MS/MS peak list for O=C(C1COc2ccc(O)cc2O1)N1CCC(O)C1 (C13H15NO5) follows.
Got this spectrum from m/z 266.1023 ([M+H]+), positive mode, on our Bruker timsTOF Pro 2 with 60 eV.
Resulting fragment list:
strong (>30%): 97.0286 [C5H5O2+] 70.0654 [C4H8N+]
medium (5-30%): 125.0232 [C6H5O3+] 123.0447 [C7H7O2+] 106.0661 [C7H8N+] 88.0759 [C4H10NO+] 68.0497 [C4H6N+]
weak (<5%): 77.0380 [C6H5+]
